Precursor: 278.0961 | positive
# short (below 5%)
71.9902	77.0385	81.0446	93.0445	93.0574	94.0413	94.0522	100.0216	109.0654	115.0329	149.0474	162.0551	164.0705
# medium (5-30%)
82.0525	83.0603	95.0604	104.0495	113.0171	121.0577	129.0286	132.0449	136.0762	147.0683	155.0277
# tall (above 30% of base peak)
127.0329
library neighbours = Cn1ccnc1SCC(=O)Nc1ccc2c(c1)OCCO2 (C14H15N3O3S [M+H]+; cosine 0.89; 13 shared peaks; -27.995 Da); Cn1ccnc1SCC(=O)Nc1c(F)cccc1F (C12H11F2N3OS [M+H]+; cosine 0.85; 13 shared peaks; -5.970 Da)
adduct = [M+H]+
formula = C13H15N3O2S
fragments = 155.0277 C6H7N2OS+, 147.0683 C9H9NO+, 136.0762 C8H10NO+, 132.0449 C8H6NO+, 127.0329 C5H7N2S+, 113.0171 C4H5N2S+, 83.0603 C4H7N2+, 82.0525 C4H6N2+
rdbe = 8
smiles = COc1ccc(NC(=O)CSc2nccn2C)cc1
name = N-(4-methoxyphenyl)-2-[(1-methyl-1H-imidazol-2-yl)sulfanyl]acetamide
instrument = Bruker timsTOF Pro 2
collision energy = 40 eV
ccs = 162.6
